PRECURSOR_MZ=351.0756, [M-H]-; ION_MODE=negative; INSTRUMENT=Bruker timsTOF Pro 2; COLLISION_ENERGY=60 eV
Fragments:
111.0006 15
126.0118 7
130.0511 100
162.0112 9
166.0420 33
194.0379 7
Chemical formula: C16H17ClN2O5. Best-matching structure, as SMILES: c1cc(Cl)ccc1N1CCC(C(=O)N2CCOCC2C(=O)O)C1=O. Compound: 4-[1-(4-chlorophenyl)-2-oxopyrrolidine-3-carbonyl]morpholine-3-carboxylic acid.
